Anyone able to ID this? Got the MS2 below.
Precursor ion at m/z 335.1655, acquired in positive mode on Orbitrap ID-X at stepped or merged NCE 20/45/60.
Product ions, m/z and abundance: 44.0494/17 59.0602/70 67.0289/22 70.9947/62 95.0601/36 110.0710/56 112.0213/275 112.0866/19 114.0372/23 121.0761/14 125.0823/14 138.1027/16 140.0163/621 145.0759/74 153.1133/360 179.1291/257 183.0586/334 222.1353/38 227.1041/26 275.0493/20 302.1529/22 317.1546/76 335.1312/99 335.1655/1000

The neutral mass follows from [M+H]+ as 335.1655 - 1.0073 = 334.1582 Da.
5 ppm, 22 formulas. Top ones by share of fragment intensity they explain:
C12H23FN6O2S -1.5 ppm, 95%
C15H22N6OS +1.9 ppm, 98%
C13H27N4O2PS -3.0 ppm, 94%
C14H24ClFN4O2 +3.1 ppm, 54%
C14H27ClN4OS -3.6 ppm, 93%
With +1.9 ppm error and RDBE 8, C15H22N6OS fits the fragments better than the alternatives.
Annotated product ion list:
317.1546 C15H21N6S+, loss of water (H2O)
222.1353 C10H16N5O+, loss of C5H7NS
183.0586 C8H11N2OS+, loss of C7H12N4
179.1291 C9H15N4+, loss of C6H8N2OS
153.1133 C7H13N4+, loss of C8H10N2OS
140.0163 C6H6NOS+, loss of C9H17N5
112.0213 C5H6NS+, loss of C10H17N5O
110.0710 C5H8N3+, loss of C10H15N3OS
59.0602 C2H7N2+, loss of C13H16N4OS
Annotation: CCNc1cc(NCCNC(=O)c2sc(C)nc2C)nc(C)n1, C15H22N6OS
